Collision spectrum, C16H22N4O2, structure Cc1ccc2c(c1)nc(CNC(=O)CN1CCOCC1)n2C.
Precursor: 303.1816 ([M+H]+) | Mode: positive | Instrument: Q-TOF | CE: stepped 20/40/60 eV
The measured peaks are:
+++, over 30%: [100.0762 [C5H10NO+], 159.0922 [C10H11N2+], 174.1034 [C10H12N3+], 303.1822 [C16H23N4O2+]]
++, 5 to 30%: [147.0924 [C9H11N2+], 216.1138 [C12H14N3O+]]
+, up to 5%: [70.0661 [C4H8N+], 106.0655, 117.0580, 144.0684 [C9H8N2+], 176.1194 [C10H14N3+], 188.1193 [C11H14N3+]]
